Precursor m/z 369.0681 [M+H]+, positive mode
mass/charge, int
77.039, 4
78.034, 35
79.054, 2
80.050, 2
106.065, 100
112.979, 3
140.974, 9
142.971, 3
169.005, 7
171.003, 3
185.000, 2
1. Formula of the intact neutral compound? C16H17ClN2O4S
2. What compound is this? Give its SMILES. CC(c1ccccn1)N(C)S(=O)(=O)c1cc2c(cc1Cl)OCCO2
3. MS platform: Bruker timsTOF Pro 2
4. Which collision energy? 60 eV
5. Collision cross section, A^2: 178.6
